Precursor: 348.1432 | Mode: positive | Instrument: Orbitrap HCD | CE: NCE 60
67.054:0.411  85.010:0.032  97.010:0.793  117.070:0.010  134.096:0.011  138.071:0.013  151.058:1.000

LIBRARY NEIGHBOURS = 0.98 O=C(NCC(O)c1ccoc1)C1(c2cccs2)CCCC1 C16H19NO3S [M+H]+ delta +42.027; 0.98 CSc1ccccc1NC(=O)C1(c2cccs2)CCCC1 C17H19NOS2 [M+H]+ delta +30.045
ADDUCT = [M+H]+
NEUTRAL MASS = 347.1355
CANDIDATE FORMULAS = C11H24ClF2N5OS (+0.3 ppm), C19H22FNO2S (+1.1 ppm), C14H23ClFN5S (+3.6 ppm), C14H17N7O4 (+5.0 ppm); 32 CHNOPSFCl formulas within 5 ppm
FORMULA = C19H22FNO2S
RDBE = 9
GROUPS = amide, methoxy, benzene ring, thiophene, aryl fluoride
SMILES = c1csc(C2(C(=O)NCC(OC)c3cccc(F)c3)CCCC2)c1
